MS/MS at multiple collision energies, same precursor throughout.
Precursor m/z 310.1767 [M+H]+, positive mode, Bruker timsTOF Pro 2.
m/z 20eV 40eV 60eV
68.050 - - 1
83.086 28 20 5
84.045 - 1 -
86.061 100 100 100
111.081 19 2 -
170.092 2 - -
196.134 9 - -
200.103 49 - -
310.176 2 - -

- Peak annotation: 200.103 C8H14N3O3+, 111.081 C7H11O+, 86.061 C4H8NO+, 83.086 C6H11+
- Molecular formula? C15H23N3O4
- What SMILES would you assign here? COCc1nc(C2COCCN2C(=O)C2CC(C)(C)C2)no1
